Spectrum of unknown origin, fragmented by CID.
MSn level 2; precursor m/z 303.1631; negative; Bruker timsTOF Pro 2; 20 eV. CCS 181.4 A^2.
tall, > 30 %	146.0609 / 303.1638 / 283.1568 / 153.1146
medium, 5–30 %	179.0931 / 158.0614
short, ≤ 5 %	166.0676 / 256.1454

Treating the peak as [M-H]- leaves a neutral of 303.1631 + 1.0073 = 304.1704 Da.
Accurate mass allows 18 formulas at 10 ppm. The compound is C16H21FN4O (+1.4 ppm, 8 rings plus double bonds).
Subformula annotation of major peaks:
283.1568 C16H19N4O-, loss of hydrogen fluoride (FH)
179.0931 C8H11N4O-, loss of C8H9F
158.0614 C10H8NO-, loss of C6H12FN3
153.1146 C7H13N4-, loss of C9H7FO
146.0609 C9H8NO-, loss of C7H12FN3
Explained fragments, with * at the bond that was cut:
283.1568 *c1ccccc1C(C)C(=O)NCc1n[nH]c(C(C)(C)C)n1
179.0931 *C(=O)NCc1n[nH]c(C(C)(C)C)n1
158.0614 *CNC(=O)C(C)c1ccccc1*
153.1146 *NCc1n[nH]c(C(C)(C)C)n1
Annotation: CC(C(=O)NCc1n[nH]c(C(C)(C)C)n1)c1ccccc1F, C16H21FN4O
